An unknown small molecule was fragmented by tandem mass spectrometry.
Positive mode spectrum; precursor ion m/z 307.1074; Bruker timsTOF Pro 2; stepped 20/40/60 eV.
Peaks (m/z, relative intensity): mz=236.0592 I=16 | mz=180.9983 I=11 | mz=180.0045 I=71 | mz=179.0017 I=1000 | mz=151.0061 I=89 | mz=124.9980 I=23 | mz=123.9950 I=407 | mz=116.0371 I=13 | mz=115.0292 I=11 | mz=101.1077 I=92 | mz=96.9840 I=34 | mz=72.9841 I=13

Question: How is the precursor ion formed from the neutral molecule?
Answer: [M+H]+
Question: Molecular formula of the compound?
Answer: C13H15ClN6O
Question: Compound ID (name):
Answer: 1-[2-chloro-4-(1H-1,2,3,4-tetrazol-1-yl)benzoyl]-1,4-diazepane
Question: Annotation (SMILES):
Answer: O=C(c1ccc(-n2cnnn2)cc1Cl)N1CCCNCC1
